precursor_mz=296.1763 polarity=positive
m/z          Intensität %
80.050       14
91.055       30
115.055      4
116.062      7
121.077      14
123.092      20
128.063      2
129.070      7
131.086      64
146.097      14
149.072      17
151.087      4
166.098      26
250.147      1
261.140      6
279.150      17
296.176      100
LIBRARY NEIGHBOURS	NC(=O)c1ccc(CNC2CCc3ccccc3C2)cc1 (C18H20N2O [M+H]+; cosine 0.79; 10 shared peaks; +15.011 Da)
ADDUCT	[M+H]+
CANDIDATE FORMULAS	C18H21N3O (+1.9 ppm), C8H19F2N9O (+3.3 ppm), C16H26NO2P (-3.7 ppm); 16 CHNOPSFCl formulas within 10 ppm
FORMULA	C18H21N3O
RDBE	10
SMILES	Cc1nc(C)c(C(=O)NC2CCCc3ccccc32)nc1C
INSTRUMENT	Bruker timsTOF Pro 2
COLLISION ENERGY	20/40/60 eV combined
CCS	180.2
